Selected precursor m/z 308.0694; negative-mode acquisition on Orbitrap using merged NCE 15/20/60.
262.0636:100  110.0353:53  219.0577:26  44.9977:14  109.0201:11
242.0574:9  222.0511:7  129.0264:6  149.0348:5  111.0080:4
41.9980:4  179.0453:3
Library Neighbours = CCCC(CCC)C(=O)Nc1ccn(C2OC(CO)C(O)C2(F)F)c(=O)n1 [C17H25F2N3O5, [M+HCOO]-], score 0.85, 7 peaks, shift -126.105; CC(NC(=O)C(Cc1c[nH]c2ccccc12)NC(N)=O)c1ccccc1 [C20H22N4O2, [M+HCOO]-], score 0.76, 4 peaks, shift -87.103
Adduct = [M+HCOO]-
Formula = C9H11F2N3O4
Neutral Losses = CH2O2 (formic acid from the adduct) to 262.0636
Class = Nucleosides, nucleotides, and analogues > Pyrimidine nucleosides > Pyrimidine 2-deoxyribonucleosides
Smiles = Nc1ccn(C2OC(CO)C(O)C2(F)F)c(=O)n1
Name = gemcitabine
Main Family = Trichocomaceae
